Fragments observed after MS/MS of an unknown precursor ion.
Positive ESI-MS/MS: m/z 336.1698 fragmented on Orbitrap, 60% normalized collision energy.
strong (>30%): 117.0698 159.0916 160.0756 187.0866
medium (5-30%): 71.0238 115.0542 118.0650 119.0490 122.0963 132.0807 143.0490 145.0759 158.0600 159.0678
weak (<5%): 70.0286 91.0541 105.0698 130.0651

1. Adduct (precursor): [M+H]+
2. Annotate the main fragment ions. 187.0866 C11H11N2O+; 160.0756 C10H10NO+; 159.0916 C10H11N2+; 145.0759 C9H9N2+; 143.0490 C10H7O+; 132.0807 C9H10N+; 119.0490 C8H7O+; 118.0650 C8H8N+
3. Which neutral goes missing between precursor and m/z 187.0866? C9H11NO
4. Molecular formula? C20H21N3O2
5. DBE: 12
6. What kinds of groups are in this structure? amide, benzene ring, pyrazole
7. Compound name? N-(3,4-DIMETHYLPHENYL)-2-[3-(4-METHYLPHENYL)-5-OXO-2,5-DIHYDRO-1H-PYRAZOL-1-YL]ACETAMIDE
8. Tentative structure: Cc1ccc(-c2cc(=O)n(CC(=O)Nc3ccc(C)c(C)c3)[nH]2)cc1
